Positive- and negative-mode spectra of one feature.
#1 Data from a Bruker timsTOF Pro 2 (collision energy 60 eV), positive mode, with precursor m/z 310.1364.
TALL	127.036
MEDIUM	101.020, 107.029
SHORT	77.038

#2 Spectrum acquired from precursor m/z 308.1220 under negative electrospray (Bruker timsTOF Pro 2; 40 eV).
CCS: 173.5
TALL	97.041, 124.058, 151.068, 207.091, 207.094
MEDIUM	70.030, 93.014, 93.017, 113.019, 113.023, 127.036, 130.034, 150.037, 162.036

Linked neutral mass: 309.1291 from 310.1364 as [M+H]+, 309.1293 from 308.1220 as [M-H]-
formula	C15H17F2N3O2
fragments	from the [M+H]+ precursor, 127.036 C7H5F2+; 107.029 C7H4F+
smiles	Cc1cc(NC(=O)C(C)N(C)Cc2ccc(F)cc2F)on1
name	2-{[(2,4-difluorophenyl)methyl](methyl)amino}-N-(3-methyl-1,2-oxazol-5-yl)propanamide
